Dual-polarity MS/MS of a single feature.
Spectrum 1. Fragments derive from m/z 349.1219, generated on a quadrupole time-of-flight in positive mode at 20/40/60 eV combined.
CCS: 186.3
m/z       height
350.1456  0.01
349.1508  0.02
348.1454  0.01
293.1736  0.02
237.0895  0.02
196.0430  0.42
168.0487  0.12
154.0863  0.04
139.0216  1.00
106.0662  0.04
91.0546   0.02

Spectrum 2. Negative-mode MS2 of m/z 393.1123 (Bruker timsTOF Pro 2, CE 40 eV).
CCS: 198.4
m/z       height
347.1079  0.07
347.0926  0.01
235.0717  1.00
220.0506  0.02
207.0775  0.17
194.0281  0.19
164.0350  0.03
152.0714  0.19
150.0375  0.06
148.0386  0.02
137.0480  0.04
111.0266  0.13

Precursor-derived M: 348.1146 from 349.1219 as [M+H]+; 348.1141 from 393.1123 as [M+HCOO]-.
Formula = C17H20N2O4S
Fragments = from the [M+HCOO]- precursor, 235.0717 C11H11N2O4-; 207.0775 C10H11N2O3-; 194.0281 C9H8NO2S-; 152.0714 C8H10NO2-; 111.0266 C6H7S-
Name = N-(3,5-dimethoxyphenyl)-2-[(4,5-dimethylthiophen-2-yl)formamido]acetamide
Smiles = c1(OC)cc(NC(=O)CNC(=O)c2cc(C)c(C)s2)cc(OC)c1
